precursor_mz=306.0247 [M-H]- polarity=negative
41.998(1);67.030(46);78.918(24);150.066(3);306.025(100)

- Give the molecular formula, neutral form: C13H14BrN3O
- Which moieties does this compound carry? amide, benzene ring, imidazole, aryl bromide
- Structure, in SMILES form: O=C(NCCCn1ccnc1)c1cccc(Br)c1
- Instrument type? Orbitrap ID-X
- Collision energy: NCE 20%
